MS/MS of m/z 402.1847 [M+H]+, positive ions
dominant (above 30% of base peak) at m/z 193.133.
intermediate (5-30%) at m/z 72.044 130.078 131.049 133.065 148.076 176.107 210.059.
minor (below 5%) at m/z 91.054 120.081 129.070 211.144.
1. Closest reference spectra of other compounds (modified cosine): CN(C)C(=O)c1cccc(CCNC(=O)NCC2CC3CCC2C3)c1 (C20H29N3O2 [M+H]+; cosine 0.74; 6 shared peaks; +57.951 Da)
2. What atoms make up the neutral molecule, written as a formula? C21H27N3O3S
3. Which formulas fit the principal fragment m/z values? 193.133 C11H17N2O+, 176.107 C11H14NO+, 148.076 C9H10NO+, 131.049 C9H7O+, 130.078 C10H10+
4. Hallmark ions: 91.054 = benzyl/tropylium
5. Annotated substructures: amide, secondary amine, sulfonamide, benzene ring
6. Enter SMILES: CN(C)C(=O)c1cccc(CCNC2CCCc3ccc(S(N)(=O)=O)cc32)c1
7. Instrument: Orbitrap ID-X
8. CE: merged NCE 15/20/60
